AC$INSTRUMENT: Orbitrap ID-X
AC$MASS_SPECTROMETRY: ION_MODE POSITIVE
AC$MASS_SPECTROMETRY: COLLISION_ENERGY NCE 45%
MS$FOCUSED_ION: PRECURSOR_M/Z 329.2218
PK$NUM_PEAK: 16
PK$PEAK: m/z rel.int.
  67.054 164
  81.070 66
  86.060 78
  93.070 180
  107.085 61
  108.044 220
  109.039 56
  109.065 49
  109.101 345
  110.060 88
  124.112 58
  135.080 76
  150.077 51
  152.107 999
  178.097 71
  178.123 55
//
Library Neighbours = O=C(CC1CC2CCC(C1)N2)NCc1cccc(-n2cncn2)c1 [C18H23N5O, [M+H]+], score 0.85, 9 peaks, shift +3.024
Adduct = [M+H]+
Candidate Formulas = C17H32ClF3 (+0.2 ppm), C10H26F2N8O2 (-0.5 ppm), C20H28N2O2 (-1.7 ppm), C13H28N8S (-3.8 ppm); 10 CHNOPSFCl formulas within 5 ppm
Formula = C20H28N2O2
Fragments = 152.107 C9H14NO+; 135.080 C9H11O+; 110.060 C6H8NO+; 109.101 C8H13+; 108.044 C6H6NO+; 93.070 C7H9+; 86.060 C4H8NO+; 67.054 C5H7+
Smiles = O=C(CC1CC2CCC(C1)N2)Nc1ccc(OC2CCCC2)cc1
